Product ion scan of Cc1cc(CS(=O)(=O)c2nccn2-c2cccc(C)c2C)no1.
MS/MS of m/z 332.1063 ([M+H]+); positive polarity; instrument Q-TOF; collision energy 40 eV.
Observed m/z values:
224.119=72;203.065=132 C11H11N2S+;201.049=122 C11H9N2S+;189.049=268 C10H9N2S+;186.115=131;185.108=211;173.108=382 C11H13N2+;171.092=999 C11H11N2+;170.085=113;160.076=103;156.071=61;144.081=311;132.081=109;131.073=139;130.066=143;121.065=62;117.065=106;96.045=195 C5H6NO+
